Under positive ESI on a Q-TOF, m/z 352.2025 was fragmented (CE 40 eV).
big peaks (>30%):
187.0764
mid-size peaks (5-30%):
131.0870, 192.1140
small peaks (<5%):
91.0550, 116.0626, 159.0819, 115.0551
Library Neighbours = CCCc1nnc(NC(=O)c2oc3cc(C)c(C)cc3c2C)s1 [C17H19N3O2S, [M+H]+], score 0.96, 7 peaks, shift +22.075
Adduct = [M+H]+
Neutral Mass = 351.1947
Candidate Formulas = C21H25N3O2 (+1.6 ppm), C17H31ClFNO3 (-6.9 ppm), C19H24F3N3 (+8.5 ppm), C17H21N9 (+9.2 ppm), C9H22F5N9 (+9.7 ppm); 34 CHNOPSFCl formulas within 10 ppm
Formula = C21H25N3O2
Fragments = 192.1140 C10H14N3O+; 187.0764 C12H11O2+; 131.0870 C10H11+
Smiles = Cc1ccc(C)c2c(C)c(C(=O)N3CCC(Cn4cccn4)CC3)oc12
